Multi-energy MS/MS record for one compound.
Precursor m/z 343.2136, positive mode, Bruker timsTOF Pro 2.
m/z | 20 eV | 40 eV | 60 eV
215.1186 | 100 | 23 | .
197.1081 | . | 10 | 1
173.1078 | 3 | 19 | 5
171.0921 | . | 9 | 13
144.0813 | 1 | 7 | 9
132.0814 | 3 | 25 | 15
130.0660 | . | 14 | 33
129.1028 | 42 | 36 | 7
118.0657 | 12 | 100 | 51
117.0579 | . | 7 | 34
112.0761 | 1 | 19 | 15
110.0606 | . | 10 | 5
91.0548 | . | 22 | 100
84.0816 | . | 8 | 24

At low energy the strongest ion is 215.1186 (C13H15N2O+), but at high energy 91.0548 (C7H7+) outgrows it.
Q: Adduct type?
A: [M+H]+
Q: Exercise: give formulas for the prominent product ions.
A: 215.1186 C13H15N2O+; 197.1081 C13H13N2+; 173.1078 C11H13N2+; 171.0921 C11H11N2+; 132.0814 C9H10N+; 130.0660 C9H8N+; 129.1028 C6H13N2O+; 118.0657 C8H8N+
Q: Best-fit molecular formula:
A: C19H26N4O2
Q: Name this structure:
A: 1-[(2-{[(3,5-dimethyl-1,2-oxazol-4-yl)methyl]amino}phenyl)methyl]piperidine-3-carboxamide
Q: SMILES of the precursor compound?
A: Cc1noc(C)c1CNc1ccccc1CN1CCCC(C(N)=O)C1
